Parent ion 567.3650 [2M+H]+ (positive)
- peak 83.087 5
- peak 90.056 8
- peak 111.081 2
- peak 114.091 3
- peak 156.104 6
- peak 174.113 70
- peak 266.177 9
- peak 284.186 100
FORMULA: C15H25NO4
FRAGMENTS: 284.186 C15H26NO4+, 266.177 C15H24NO3+, 174.113 C8H16NO3+
SMILES: O=C(O)CCN(C(=O)CC1CCCC1)C1CCOCC1
NAME: 3-[2-cyclopentyl-N-(oxan-4-yl)acetamido]propanoic acid
INSTRUMENT: Bruker timsTOF Pro 2
COLLISION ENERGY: 20/40/60 eV combined
CCS: 231.5
